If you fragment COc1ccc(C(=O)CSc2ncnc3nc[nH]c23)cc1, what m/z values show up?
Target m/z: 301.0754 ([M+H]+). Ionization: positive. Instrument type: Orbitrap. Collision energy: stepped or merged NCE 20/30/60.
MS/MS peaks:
[135.0438,1.00],
[121.0646,0.19],
[165.0229,0.09],
[301.0756,0.09],
[95.0488,0.08],
[125.0595,0.06],
[193.0177,0.05],
[105.0445,0.04],
[92.0254,0.02]
